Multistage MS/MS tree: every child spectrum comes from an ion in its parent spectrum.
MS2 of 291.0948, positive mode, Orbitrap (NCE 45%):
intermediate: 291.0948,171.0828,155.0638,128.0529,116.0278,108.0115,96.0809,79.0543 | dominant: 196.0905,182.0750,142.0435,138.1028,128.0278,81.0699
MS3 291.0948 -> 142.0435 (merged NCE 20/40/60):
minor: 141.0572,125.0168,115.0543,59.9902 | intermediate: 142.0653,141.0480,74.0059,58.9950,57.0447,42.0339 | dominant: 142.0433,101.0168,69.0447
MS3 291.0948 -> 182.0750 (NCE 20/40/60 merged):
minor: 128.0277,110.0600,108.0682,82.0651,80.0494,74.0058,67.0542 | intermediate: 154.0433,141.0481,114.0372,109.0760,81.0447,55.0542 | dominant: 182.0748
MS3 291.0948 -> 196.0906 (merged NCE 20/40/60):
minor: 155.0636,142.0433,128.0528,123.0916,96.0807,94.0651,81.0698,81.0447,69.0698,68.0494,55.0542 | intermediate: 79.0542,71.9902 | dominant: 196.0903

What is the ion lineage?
C10H19N4O2S2+ -(C5H11NO2S)-> C5H8N3S+
C10H19N4O2S2+ -(C2H7NO2S)-> C8H12N3S+
C10H19N4O2S2+ -(CH5NO2S)-> C9H14N3S+
1. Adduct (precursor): [M+H]+
2. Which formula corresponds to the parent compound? C10H18N4O2S2
3. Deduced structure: O=S(C)(=O)NCC1CCCCN1c1nc(C)ns1
